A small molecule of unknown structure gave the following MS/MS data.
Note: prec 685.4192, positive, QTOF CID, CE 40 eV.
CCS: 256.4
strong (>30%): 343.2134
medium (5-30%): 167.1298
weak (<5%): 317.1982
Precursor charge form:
[2M+H]+
Neutral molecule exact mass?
342.2056
Precursor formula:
C38H53N8O4+
Top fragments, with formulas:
343.2134 C19H27N4O2+, 317.1982 C17H25N4O2+, 167.1298 C8H15N4+
How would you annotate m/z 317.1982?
C17H25N4O2+
Which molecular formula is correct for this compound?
C19H26N4O2
What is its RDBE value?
9
Groups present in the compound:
amide; alcohol; benzene ring
Translate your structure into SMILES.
n1nc(CNC(=O)C(C)(O)CCc2ccccc2)n(C)c1C1CCC1
